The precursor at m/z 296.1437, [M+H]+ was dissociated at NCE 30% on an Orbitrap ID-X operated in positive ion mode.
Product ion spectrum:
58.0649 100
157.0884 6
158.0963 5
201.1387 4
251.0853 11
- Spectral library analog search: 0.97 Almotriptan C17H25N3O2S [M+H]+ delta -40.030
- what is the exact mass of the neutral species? 295.1354
- Which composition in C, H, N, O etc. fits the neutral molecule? C14H21N3O2S
- What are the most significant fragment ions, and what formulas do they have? 251.0853 C12H15N2O2S+; 201.1387 C13H17N2+; 158.0963 C11H12N+; 157.0884 C11H11N+; 58.0649 C3H8N+
- Is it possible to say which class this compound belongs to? Organoheterocyclic compounds > Indoles and derivatives > Tryptamines and derivatives
- Putative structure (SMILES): CNS(=O)(=O)Cc1ccc2[nH]cc(CCN(C)C)c2c1
- Identity: sumatriptan
